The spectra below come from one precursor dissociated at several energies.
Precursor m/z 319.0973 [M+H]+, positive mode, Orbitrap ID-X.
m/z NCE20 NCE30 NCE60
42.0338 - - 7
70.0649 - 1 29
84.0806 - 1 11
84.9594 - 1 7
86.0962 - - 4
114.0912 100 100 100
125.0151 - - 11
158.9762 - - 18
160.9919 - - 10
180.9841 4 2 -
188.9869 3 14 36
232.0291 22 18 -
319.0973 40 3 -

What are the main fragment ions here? 232.0291 C10H12Cl2NO+, 188.9869 C8H7Cl2O+, 158.9762 C7H5Cl2+, 125.0151 C7H6Cl+, 114.0912 C6H12NO+, 84.0806 C5H10N+, 70.0649 C4H8N+
Which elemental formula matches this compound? C14H20Cl2N2O2
Annotated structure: O1CCN(CCNCc2cc(Cl)cc(Cl)c2OC)CC1
